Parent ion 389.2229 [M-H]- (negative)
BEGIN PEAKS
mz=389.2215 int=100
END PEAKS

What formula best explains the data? C25H30N2O2
Instrument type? Orbitrap ID-X
Which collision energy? NCE 20%
